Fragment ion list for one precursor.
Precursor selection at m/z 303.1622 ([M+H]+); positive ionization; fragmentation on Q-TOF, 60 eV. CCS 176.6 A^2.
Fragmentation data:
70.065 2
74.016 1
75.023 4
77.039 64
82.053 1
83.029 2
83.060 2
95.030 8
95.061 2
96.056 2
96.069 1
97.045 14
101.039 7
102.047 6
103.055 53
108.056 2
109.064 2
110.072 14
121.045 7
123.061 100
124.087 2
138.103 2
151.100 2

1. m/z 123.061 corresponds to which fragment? C8H8F+
2. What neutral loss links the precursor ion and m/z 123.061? C8H12N4O
3. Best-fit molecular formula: C16H19FN4O
4. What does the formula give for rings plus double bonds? 9
5. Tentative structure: Cc1ccc(F)cc1CN1CCN(c2cnn(C)c2)C(=O)C1
6. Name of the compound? 4-[(5-fluoro-2-methylphenyl)methyl]-1-(1-methyl-1H-pyrazol-4-yl)piperazin-2-one
